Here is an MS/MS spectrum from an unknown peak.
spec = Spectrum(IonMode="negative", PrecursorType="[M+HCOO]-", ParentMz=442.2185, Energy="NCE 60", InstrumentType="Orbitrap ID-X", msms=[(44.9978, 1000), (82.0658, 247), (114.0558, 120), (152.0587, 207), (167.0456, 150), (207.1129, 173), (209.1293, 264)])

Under [M+HCOO]-, neutral M equals 442.2185 - 44.9982 = 397.2203 Da.
We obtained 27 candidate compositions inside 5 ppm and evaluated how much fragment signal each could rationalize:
C19H31N3O6 -2.5 ppm, 100%
C15H27F4N7O -2.6 ppm, 100%
C23H31N3OS +3.8 ppm, 100%
C15H27N9O4 +4.3 ppm, 100%
Fragments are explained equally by C19H31N3O6 and C15H27N9O4; identified formula C19H31N3O6 (-2.5 ppm, RDBE 6).
Top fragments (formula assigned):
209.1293 C11H17N2O2-, loss of C9H15NO6
207.1129 C11H15N2O2-, loss of C9H17NO6
152.0587 C7H8N2O2-, loss of C13H24NO6
82.0658 C5H8N-, loss of C15H24N2O8
44.9978 CHO2-, loss of C19H31N3O6
Observed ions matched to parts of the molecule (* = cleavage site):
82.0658 *NC(*)C(C)CC
Which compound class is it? Amino acids, peptides, and analogues
Match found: C19H31N3O6 / CCCNC(=O)C1OC1C(=O)NC(C(=O)N1CCCC1C(=O)OC)C(C)CC
